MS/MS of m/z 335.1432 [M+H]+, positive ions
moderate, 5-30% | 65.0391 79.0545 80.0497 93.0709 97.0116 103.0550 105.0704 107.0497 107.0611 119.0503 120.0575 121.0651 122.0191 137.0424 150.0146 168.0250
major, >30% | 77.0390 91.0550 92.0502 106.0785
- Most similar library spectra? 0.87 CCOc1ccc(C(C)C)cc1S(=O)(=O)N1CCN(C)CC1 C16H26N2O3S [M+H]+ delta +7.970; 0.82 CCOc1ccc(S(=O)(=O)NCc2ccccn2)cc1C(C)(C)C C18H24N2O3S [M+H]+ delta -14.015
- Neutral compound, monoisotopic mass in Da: 334.1351
- Assigned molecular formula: C17H22N2O3S
- Top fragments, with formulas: 168.0250 C8H8O2S+; 120.0575 C8H8O+; 107.0611 C6H7N2+; 106.0785 C8H10+; 103.0550 C8H7+; 92.0502 C6H6N+; 91.0550 C7H7+; 77.0390 C6H5+
- Marker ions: 91.0550 = benzyl/tropylium; 77.0390 = phenyl
- Structure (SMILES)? O=S(=O)(NCc1ccccn1)c1cc(C(C)C)ccc1OCC
- Instrument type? Bruker timsTOF Pro 2
- Energy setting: 60 eV
- CCS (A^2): 182.5
